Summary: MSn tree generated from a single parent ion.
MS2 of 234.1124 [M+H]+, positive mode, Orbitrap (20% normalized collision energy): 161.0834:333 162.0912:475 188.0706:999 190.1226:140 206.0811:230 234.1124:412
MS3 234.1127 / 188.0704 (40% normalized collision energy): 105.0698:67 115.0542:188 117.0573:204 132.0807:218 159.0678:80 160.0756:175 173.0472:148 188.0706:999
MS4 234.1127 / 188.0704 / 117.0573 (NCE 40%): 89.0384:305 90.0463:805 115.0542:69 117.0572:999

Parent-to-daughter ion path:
C13H16NO3+, minus C2H6O gives C11H10NO2+, minus C3H3O2 gives C8H7N+
FORMULA: C13H15NO3
CLASS: Organoheterocyclic compounds > Indoles and derivatives > Indolecarboxylic acids and derivatives
NAME: Mecarbinate
SMILES: c12ccc(O)cc1c(C(=O)OCC)c(C)n2C
